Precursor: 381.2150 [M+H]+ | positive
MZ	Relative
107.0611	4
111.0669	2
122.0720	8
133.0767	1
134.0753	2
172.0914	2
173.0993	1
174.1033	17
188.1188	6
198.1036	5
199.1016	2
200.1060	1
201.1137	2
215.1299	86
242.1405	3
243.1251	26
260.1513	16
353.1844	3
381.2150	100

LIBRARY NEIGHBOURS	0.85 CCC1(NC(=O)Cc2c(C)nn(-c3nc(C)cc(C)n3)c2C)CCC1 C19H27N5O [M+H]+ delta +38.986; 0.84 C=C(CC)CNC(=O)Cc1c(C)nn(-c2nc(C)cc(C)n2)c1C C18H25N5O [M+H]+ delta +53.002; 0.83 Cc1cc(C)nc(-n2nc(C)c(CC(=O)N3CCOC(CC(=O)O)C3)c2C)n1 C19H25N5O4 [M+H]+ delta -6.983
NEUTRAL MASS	380.2073
CANDIDATE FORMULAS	C19H24N8O (+1.1 ppm), C19H32N4S2 (+2.3 ppm), C18H29ClN6O (-3.7 ppm); 52 CHNOPSFCl formulas within 10 ppm
FORMULA	C19H24N8O
FRAGMENTS	260.1513 C13H18N5O+, 243.1251 C13H15N4O+, 215.1299 C12H15N4+, 174.1033 C10H12N3+, 122.0720 C6H8N3+
SMILES	Cc1cc(C)nc(-n2nc(C)c(CC(=O)NC3(c4nnc[nH]4)CCC3)c2C)n1
INSTRUMENT	Bruker timsTOF Pro 2
COLLISION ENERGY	20/40/60 eV combined
CCS	200.3
